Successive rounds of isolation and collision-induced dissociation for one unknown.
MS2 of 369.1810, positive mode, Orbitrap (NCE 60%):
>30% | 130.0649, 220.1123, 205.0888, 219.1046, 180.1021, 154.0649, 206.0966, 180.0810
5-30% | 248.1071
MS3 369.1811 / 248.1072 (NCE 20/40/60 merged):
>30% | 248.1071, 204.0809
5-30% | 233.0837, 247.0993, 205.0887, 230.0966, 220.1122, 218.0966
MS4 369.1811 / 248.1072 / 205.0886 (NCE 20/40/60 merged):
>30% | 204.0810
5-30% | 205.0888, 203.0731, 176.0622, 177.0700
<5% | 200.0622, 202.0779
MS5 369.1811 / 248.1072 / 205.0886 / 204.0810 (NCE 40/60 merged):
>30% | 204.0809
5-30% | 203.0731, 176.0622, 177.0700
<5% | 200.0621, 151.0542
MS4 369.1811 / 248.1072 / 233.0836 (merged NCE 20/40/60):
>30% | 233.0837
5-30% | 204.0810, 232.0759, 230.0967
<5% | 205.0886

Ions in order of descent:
C21H25N2O4+, minus C4H11NO3 gives C17H14NO+, minus C2H3O gives C15H11N+, minus H gives C15H10N+
C21H25N2O4+, minus C4H11NO3 gives C17H14NO+, minus CH3 gives C16H11NO+
Adduct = [M+H]+
Formula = C21H24N2O4
Smiles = CC=C1C[N+](C)([O-])C2Cc3c([nH]c4ccccc34)C(=O)CC1C2C(=O)OC
